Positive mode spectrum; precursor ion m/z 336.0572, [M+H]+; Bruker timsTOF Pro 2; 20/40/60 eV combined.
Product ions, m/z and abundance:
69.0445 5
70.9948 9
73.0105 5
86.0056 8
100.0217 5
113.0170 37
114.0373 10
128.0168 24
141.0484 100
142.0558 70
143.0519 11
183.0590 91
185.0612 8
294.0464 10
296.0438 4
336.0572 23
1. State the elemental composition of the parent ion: C15H15ClN3O2S+
2. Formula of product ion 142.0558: C6H10N2S+
3. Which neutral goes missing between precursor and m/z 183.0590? C7H4ClNO
4. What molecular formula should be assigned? C15H14ClN3O2S
5. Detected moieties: amide; nitrile; benzene ring; thiazole; aryl chloride
6. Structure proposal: CCN(C(C)=O)c1nc(COc2ccc(C#N)cc2Cl)cs1
